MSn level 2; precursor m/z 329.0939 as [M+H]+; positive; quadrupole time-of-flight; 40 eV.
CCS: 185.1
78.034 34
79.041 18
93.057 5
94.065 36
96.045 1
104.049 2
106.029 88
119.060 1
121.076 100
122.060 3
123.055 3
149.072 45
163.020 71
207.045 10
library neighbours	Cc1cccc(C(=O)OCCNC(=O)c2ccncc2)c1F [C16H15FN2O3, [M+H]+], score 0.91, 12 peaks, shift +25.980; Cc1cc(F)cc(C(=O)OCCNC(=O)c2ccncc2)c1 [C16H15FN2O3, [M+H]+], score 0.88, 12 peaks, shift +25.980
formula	C17H13FN2O4
rdbe	12
groups	ester, amide, benzene ring, pyridine, furan, aryl fluoride
smiles	c1(C(=O)NCCOC(=O)c2cc3cc(F)ccc3o2)ccncc1
